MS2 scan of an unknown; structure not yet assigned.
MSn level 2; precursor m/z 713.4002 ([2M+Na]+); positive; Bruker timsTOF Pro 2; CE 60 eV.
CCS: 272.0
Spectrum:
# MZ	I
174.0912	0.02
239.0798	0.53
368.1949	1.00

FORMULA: C19H27N3O3
GROUPS: lactam; methoxy; urea; benzene ring; piperidine
SMILES: c1ccc2c(c1)C(=O)N(CCNC(=O)N1CCC(OC)CC1C)CC2
